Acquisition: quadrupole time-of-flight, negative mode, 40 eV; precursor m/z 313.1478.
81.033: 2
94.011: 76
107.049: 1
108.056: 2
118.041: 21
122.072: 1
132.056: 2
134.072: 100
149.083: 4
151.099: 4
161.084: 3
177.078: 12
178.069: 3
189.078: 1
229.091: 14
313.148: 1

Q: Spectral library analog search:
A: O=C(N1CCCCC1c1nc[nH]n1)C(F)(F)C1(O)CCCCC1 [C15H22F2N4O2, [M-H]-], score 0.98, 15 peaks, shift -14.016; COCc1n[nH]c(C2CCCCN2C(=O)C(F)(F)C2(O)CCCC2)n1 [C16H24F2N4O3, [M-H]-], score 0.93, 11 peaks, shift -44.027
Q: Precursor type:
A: [M-H]-
Q: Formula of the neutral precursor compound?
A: C14H20F2N4O2
Q: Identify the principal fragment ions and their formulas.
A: 134.072 C7H8N3-; 118.041 C6H4N3-; 94.011 C2H2F2NO-
Q: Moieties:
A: amide; alcohol; piperidine
Q: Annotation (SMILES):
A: O=C(N1CCCCC1c1nc[nH]n1)C(F)(F)C1(O)CCCC1
